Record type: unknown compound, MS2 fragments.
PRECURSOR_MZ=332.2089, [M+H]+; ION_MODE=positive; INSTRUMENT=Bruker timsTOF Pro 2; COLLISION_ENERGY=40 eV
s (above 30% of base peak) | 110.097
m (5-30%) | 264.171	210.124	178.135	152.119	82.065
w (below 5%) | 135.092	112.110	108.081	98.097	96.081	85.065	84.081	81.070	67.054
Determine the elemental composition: C17H25N5O2. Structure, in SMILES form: c1cnn(CC2CCCCN2Cc2noc(C3CCOCC3)n2)c1.
